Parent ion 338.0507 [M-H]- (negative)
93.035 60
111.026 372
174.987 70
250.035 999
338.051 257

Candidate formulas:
C7H16ClF2N5O4S (+0.1 ppm), C15H14FNO5S (+0.9 ppm), C9H20Cl2FN3O3S (-2.0 ppm), C11H7F6N5O (+7.4 ppm), C16H13N5S2 (-9.6 ppm); 96 CHNOPSFCl formulas within 10 ppm
Empirical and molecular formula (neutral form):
C15H14FNO5S
What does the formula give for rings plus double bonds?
9
Identify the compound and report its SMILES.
O=C(O)c1cc(F)cc(S(=O)(=O)N(CCO)c2ccccc2)c1
Which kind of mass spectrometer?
Bruker timsTOF Pro 2
Which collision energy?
20 eV
Collision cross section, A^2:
169.8
